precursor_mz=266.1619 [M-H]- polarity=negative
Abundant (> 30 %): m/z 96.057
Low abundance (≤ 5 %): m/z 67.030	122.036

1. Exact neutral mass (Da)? 267.1695
2. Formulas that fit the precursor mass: C12H21N5O2 (-1.3 ppm), C7H22ClN9 (+1.9 ppm), C11H25NO6 (+3.7 ppm), C10H26N3O3P (-7.5 ppm), C11H26ClN3O2 (-8.2 ppm); 8 CHNOPSFCl formulas within 10 ppm
3. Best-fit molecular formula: C12H21N5O2
4. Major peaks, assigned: 96.057 C4H6N3-; 67.030 C3H3N2-
5. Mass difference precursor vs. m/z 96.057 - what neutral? C8H14N2O2
6. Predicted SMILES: C1COCCN1C(C)CNC(=O)NCc1cc[nH]n1
7. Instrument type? Bruker timsTOF Pro 2
8. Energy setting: 20/40/60 eV combined
9. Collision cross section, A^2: 160.9
